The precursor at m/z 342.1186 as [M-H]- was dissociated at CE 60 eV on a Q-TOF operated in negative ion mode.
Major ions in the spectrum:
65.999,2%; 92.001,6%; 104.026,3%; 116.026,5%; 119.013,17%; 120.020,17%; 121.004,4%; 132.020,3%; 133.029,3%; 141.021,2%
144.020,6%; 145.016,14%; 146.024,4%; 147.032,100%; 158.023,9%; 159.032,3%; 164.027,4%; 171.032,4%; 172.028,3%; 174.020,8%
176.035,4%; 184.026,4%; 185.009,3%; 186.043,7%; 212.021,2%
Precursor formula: C14H15F3N5O2-. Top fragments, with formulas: 185.009 C8HN4O2-; 184.026 C8H2N5O-; 147.032 C6H3N4O-; 132.020 C6H2N3O-; 120.020 C5H2N3O-. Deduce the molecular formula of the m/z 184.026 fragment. C8H2N5O-. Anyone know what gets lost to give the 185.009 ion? C6H14F3N. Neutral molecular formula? C14H16F3N5O2. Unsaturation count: 8. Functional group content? amide, pyrazole, pyrimidine, trifluoromethyl. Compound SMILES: O=C(Cn1[nH]cc2c(=O)ncnc1-2)N(CC(F)(F)F)C1CCCC1.
